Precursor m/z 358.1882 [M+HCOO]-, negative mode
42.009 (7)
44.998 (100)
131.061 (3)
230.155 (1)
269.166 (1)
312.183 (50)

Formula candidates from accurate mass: C17H23N5O (-0.8 ppm), C9H25ClFN9 (-1.8 ppm), C12H23F4N5 (+3.3 ppm), C16H27NO5 (+3.4 ppm); 9 CHNOPSFCl formulas within 5 ppm
Deduce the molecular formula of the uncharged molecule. C17H23N5O
Assigned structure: Cc1ccc(-n2nnnc2CNC(=O)CCC2CCCC2)cc1
Instrument: Orbitrap ID-X
CE: NCE 20
